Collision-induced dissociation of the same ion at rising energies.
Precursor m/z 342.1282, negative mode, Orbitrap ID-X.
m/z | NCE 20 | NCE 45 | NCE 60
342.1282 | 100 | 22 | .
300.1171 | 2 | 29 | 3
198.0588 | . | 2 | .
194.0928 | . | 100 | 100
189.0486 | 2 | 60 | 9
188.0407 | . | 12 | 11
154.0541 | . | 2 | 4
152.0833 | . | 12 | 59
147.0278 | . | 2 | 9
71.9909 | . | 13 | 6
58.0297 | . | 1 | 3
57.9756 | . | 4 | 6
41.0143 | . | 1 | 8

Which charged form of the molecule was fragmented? [M-H]-. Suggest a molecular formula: C18H21N3O2S. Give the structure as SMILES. CC(=O)N1CCC(C(=O)Nc2nc(-c3ccccc3C)cs2)CC1.
